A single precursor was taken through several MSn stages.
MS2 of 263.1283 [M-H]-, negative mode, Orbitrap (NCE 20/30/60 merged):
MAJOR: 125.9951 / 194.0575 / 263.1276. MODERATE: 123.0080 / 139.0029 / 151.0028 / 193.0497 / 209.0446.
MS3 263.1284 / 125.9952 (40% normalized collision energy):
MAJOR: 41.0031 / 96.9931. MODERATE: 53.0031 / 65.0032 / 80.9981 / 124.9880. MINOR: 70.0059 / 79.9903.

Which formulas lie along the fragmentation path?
C15H19O4-, minus C10H17 gives C5H2O4-
FORMULA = C15H20O4
SMILES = CC(C)=CCC1(CC=C(C)C)C(=O)C(O)=C(O)C1=O
NAME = hulupinic acid
